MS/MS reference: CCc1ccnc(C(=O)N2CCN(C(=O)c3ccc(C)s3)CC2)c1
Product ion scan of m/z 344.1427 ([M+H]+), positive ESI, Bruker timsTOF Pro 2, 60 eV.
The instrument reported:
ProductMz,RelativeIntensity,ion
77.040,2,C6H5+
79.055,2,
97.011,15,C5H5S+
106.066,8,C7H8N+
125.006,100,C6H5OS+
Ion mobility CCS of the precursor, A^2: 180.7
